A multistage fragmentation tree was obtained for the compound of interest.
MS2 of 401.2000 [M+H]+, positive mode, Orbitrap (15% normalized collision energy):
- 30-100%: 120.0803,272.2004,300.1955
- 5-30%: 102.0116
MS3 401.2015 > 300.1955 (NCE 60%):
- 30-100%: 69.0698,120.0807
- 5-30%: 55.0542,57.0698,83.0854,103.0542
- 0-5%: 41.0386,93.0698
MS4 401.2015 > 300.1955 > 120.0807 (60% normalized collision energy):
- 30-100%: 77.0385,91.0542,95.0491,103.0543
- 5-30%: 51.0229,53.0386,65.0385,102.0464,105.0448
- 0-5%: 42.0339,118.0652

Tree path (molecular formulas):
C21H29N4O2S+ -(C2H3N3S)-> C19H26NO2+ -(C11H16O2)-> C8H10N+
FORMULA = C21H28N4O2S
SMILES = CC(C)C1CCC(C(=O)NC(Cc2ccccc2)C(=O)Nc2nncs2)CC1
